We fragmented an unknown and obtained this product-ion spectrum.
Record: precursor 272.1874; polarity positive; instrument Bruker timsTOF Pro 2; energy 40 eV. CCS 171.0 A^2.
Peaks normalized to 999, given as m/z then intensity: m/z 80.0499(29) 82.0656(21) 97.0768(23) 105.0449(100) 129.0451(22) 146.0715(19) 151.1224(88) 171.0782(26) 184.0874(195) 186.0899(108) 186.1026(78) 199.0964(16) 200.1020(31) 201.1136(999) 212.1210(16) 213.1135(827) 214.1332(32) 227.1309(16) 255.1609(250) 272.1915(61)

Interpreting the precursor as [M+H]+ gives M = 272.1874 - 1.0073, i.e. 271.1801 Da.
Against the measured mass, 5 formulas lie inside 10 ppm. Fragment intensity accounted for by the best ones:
C15H21N5 +1.6 ppm, 98%
C12H22FN5O -2.6 ppm, 16%
C14H26ClN3 -5.2 ppm, 82%
C14H25NO4 +6.5 ppm, 75%
Peak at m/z 199.0964: consistent with C11H11N4+ from C15H21N5, impossible for C14H26ClN3.
Highest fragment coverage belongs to C15H21N5, which deviates by +1.6 ppm and has RDBE 8.
Working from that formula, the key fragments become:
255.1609 C15H19N4+, loss of ammonia (H3N)
213.1135 C12H13N4+, loss of C3H9N
201.1136 C11H13N4+, loss of C4H9N
186.1026 C11H12N3+, loss of C4H10N2
186.0899 C10H10N4+, loss of C5H12N
184.0874 C11H10N3+, loss of C4H12N2
105.0449 C6H5N2+, loss of C9H17N3
Interpreted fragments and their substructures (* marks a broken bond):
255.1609 *CC(C)CNc1cc(CC)nc(-c2ccncc2)n1
213.1135 *CNc1cc(CC)nc(-c2ccncc2)n1
201.1136 *Nc1cc(CC)nc(-c2ccncc2)n1
186.1026 *c1cc(CC)nc(-c2ccncc2)n1
Output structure CCc1cc(NCC(C)CN)nc(-c2ccncc2)n1, formula C15H21N5.
